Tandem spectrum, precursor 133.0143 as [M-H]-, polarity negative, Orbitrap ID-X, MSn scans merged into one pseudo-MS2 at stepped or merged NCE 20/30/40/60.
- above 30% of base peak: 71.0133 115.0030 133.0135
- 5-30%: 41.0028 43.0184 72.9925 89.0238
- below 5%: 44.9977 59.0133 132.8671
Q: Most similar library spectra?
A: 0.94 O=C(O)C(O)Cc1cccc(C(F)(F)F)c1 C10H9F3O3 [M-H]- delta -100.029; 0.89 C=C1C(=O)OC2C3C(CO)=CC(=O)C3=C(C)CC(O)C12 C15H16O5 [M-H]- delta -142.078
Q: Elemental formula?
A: C4H6O5
Q: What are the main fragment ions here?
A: 115.0030 C4H3O4-, 72.9925 C2HO3-, 71.0133 C3H3O2-
Q: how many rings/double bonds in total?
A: 2
Q: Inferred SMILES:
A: O=C(O)CC(O)C(=O)O
Q: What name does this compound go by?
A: malic acid
Q: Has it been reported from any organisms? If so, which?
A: Vaccinium macrocarpon, Caenorhabditis elegans, Rheum rhabarbarum and 23 more
